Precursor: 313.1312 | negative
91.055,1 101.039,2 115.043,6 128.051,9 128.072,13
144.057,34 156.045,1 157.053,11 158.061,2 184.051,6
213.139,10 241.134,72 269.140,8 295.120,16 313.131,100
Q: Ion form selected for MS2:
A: [M-H]-
Q: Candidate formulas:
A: C16H18N4O3 (+1.9 ppm), C10H19N8O2P (+5.2 ppm), C9H15FN10O2 (+6.8 ppm), C14H28Cl2O3 (-9.8 ppm); 41 CHNOPSFCl formulas within 10 ppm
Q: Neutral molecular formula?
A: C16H18N4O3
Q: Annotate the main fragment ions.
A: 295.120 C16H15N4O2-, 269.140 C15H17N4O-, 184.051 C10H6N3O-, 144.057 C8H6N3-, 128.072 C6H10NO2-
Q: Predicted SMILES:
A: O=C(O)C1CCCCN1C(=O)Cn1cc(-c2ccccc2)nn1
Q: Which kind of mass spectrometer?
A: Bruker timsTOF Pro 2
Q: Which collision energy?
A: 20 eV
Q: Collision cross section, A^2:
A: 178.7
